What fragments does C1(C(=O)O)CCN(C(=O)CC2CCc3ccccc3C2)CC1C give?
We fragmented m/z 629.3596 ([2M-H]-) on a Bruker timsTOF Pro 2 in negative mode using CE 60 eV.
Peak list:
STRONG (above 30% of base peak): 314.177 [C19H24NO3-] / 142.087 [C7H12NO2-] / 270.187 [C18H24NO-]. MEDIUM (5-30%): 140.108 [C8H14NO-]. WEAK (below 5%): 166.123 [C10H16NO-].
